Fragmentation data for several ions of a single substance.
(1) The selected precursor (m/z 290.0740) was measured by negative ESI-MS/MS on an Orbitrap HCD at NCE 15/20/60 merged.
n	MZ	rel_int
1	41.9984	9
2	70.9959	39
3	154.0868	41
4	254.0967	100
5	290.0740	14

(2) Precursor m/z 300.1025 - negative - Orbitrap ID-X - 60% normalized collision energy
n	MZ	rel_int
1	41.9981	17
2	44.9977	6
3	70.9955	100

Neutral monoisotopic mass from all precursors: 255.1046 from 290.0740 as [M+Cl]-; 255.1043 from 300.1025 as [M+HCOO]-.
Q: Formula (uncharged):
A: C11H17N3O2S
Q: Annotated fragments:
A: from the [M+Cl]- precursor, 254.0967 C11H16N3O2S-; 154.0868 C8H12NO2-; 41.9984 CNO-
Q: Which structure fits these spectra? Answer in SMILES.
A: Cc1nnsc1C(=O)NCC1(O)CCCCC1
